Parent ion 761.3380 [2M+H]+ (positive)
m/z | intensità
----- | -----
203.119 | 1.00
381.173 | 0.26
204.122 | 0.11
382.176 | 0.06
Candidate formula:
C21H21FN4O2
Moieties:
amide, tertiary amine, benzene ring, aryl fluoride
Structure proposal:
CC(=O)Nc1cccc2c1CCN(Cc1nc(-c3ccc(F)c(C)c3)no1)C2
Which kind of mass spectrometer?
Bruker timsTOF Pro 2
Which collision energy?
40 eV
CCS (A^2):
265.9
